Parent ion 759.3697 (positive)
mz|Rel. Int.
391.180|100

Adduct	[2M+Na]+
Formula	C22H25FN2O2
Fragments	391.180 C22H25FN2NaO2+
Instrument	Bruker timsTOF Pro 2
Collision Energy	40 eV
Ccs	275.2
